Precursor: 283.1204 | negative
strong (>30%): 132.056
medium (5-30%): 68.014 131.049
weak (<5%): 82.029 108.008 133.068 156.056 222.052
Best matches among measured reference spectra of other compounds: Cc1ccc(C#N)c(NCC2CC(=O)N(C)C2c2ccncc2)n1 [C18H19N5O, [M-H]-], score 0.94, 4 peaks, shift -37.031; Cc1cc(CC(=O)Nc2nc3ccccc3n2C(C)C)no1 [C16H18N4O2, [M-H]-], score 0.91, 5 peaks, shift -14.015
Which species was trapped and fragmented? [M-H]-
What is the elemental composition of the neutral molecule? C15H16N4O2
Write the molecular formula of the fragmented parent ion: C15H15N4O2-
SMILES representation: CC(C)n1c(NC(=O)Cc2ccon2)nc2ccccc21
MS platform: Bruker timsTOF Pro 2
Energy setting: 40 eV
Collision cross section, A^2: 169.2
